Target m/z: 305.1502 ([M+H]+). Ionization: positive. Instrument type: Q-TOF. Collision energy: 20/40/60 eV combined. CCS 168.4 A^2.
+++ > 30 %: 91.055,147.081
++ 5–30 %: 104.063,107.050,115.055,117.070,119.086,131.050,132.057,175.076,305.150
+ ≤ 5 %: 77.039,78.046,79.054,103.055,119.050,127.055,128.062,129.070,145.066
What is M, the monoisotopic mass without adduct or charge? 304.1423
Elemental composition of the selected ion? C16H21N2O4+
What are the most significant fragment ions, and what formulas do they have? 175.076 C11H11O2+; 147.081 C10H11O+; 132.057 C9H8O+; 115.055 C9H7+; 91.055 C7H7+
What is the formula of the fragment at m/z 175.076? C11H11O2+
The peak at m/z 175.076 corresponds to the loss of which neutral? C5H10N2O2
Signature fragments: 77.039 = phenyl
Elemental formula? C16H20N2O4
Degree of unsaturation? 8
What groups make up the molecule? amide, methoxy, benzene ring, morpholine
Which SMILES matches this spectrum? COc1cccc(C2(C(=O)N3CCOC(C(N)=O)C3)CC2)c1
Compound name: 4-[1-(3-methoxyphenyl)cyclopropanecarbonyl]morpholine-2-carboxamide
